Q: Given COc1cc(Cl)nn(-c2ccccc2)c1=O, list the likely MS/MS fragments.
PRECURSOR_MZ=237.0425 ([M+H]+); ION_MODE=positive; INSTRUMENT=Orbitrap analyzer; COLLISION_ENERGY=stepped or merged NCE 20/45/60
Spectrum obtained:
mz: 237.0425,68.0129,158.0474,95.0489,119.0365,65.0383,169.0397,77.0384,91.0414,201.0659,131.0603,134.0600,78.9943,118.0053,130.0525
norm. int.: 100,14,13,12,10,8,4,4,3,3,3,3,3,3,3
assignment: C11H10ClN2O2+,-,C9H6N2O+,-,-,-,C10H5N2O+,C6H5+,-,C11H9N2O2+,-,-,-,-,-
